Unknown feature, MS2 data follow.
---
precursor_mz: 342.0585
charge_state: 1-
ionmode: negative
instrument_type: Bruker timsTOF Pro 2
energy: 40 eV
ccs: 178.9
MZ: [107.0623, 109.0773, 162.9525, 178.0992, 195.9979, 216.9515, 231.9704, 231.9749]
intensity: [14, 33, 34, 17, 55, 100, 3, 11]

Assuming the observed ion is [M-H]-, M is 342.0585 + 1.0073 = 343.0658 Da.
Of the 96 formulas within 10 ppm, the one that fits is C15H16Cl2FN3O (+1.0 ppm, RDBE 8).
Diagnostic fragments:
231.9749 C9H5Cl2FNO-, loss of C6H10N2
216.9515 C8H2Cl2FNO-, loss of C7H13N2
195.9979 C9H4ClFNO-, loss of C6H11ClN2
178.0992 C9H12N3O-, loss of C6H3Cl2F
162.9525 C6H2Cl2F-, loss of C9H13N3O
109.0773 C6H9N2-, loss of C9H6Cl2FNO
Putative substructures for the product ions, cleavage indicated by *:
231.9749 *C(=O)NC(C)c1cc(F)c(Cl)cc1Cl
216.9515 *C(=O)NC(*)c1cc(F)c(Cl)cc1Cl
178.0992 *C(C)NC(=O)N1CCC(C#N)CC1
162.9525 *c1cc(F)c(Cl)cc1Cl
Candidate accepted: C(#N)C1CCN(C(=O)NC(C)c2cc(F)c(Cl)cc2Cl)CC1, C15H16Cl2FN3O.
